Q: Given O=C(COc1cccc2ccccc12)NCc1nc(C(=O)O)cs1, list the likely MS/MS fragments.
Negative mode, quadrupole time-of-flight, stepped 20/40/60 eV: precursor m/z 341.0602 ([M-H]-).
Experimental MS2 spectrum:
297.071:50 153.013:11 143.051:100 113.018:41 111.003:3
